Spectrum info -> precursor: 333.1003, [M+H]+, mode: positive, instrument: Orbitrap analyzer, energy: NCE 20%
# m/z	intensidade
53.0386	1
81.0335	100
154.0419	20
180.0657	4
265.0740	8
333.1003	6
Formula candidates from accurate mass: C17H17ClN2O3 (+0.8 ppm), C15H19ClF2N2S (+1.4 ppm), C15H13FN4O4 (+2.8 ppm); 38 CHNOPSFCl formulas within 5 ppm
Provide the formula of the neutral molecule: C17H17ClN2O3
Major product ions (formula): 265.0740 C13H14ClN2O2+; 180.0657 C9H10NO3+; 154.0419 C8H9ClN+; 81.0335 C5H5O+
Equivalents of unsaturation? 10
Identify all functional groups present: amide, lactam, benzene ring, furan, aryl chloride
Identify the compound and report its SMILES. Cc1ccc(N2CC(C(=O)NCc3ccco3)CC2=O)cc1Cl
